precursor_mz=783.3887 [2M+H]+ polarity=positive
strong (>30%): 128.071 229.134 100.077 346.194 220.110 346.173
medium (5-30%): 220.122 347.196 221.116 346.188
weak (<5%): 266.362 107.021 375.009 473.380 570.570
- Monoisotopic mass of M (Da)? 391.1896
- From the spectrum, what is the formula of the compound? C23H25N3O3
- Which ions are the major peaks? 346.194 C22H24N3O+, 229.134 C14H17N2O+, 220.110 C16H14N+, 128.071 C6H10NO2+, 100.077 C5H10NO+
- Name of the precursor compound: 1-({[2-(1H-indol-3-yl)-2-phenylethyl]carbamoyl}methyl)pyrrolidine-2-carboxylic acid
- Can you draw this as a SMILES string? O=C(CN1CCCC1C(=O)O)NCC(c1ccccc1)c1c[nH]c2ccccc12
- MS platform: Bruker timsTOF Pro 2
- Collision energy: 60 eV
- CCS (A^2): 272.6
